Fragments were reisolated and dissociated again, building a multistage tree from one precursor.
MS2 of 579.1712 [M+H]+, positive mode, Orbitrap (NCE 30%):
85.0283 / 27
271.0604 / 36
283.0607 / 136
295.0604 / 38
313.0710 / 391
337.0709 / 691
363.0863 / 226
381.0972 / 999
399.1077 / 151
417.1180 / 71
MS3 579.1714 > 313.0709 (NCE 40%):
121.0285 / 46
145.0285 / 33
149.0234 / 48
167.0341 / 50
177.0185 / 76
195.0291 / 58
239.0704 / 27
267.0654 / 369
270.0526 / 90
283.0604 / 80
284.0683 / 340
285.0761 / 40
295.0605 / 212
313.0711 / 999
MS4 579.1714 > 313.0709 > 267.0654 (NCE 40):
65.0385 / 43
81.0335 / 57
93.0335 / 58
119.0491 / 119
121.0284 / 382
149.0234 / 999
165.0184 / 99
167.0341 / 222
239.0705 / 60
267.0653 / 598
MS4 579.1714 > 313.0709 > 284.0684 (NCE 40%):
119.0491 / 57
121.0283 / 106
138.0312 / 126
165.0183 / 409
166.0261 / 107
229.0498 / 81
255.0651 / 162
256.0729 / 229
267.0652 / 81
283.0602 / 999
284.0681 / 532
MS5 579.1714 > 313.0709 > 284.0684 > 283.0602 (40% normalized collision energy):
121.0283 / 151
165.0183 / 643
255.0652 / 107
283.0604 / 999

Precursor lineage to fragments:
C27H31O14+ -(C10H18O8)-> C17H13O6+ -(CH2O2)-> C16H11O4+
C27H31O14+ -(C10H18O8)-> C17H13O6+ -(CHO)-> C16H12O5+ -(H)-> C16H11O5+
FORMULA	C27H30O14
CLASS	Flavonoids / Flavonoid glycosides
SMILES	CC1OC(Oc2cc(O)c3c(=O)cc(-c4ccc(O)cc4)oc3c2C2OC(CO)C(O)C(O)C2O)C(O)C(O)C1O
